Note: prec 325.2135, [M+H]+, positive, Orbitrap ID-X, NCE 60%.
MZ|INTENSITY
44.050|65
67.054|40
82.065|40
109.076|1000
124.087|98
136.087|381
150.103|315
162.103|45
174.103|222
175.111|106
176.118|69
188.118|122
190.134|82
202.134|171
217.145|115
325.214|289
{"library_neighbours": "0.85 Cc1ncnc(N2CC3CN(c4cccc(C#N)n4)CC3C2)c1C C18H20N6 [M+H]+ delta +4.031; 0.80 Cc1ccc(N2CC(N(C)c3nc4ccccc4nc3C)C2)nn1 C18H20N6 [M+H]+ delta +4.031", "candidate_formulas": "C18H24N6 (-0.1 ppm), C17H34ClFS (+2.6 ppm), C17H28N2O4 (+4.1 ppm); 12 CHNOPSFCl formulas within 5 ppm", "formula": "C18H24N6", "smiles": "CCc1cc(N2CC3CN(c4ncnc(C)c4C)CC3C2)ncn1"}
